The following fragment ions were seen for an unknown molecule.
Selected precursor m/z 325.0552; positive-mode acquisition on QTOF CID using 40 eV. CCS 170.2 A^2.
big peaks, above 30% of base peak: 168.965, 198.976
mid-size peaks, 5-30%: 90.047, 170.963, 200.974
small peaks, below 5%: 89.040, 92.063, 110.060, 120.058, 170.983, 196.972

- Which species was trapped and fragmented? [M+H]+
- Neutral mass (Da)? 324.0473
- Annotated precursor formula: C14H18BrN2O2+
- Fragment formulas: 198.976 C8H8BrO+, 168.965 C7H6Br+, 90.047 C7H6+
- Fragment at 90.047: C7H6+
- Which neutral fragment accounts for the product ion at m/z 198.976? C6H10N2O
- Deduce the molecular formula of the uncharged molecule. C14H17BrN2O2
- Double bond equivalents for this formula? 7
- List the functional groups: methoxy; urea; benzene ring; aryl bromide
- Identified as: N-[(4-bromo-2-methoxyphenyl)methyl]-5-azaspiro[2.3]hexane-5-carboxamide
- Predicted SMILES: COc1cc(Br)ccc1CNC(=O)N1CC2(CC2)C1
